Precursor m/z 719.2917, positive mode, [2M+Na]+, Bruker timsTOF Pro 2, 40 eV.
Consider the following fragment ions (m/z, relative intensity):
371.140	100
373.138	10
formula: C18H24N2O3S
rdbe: 8
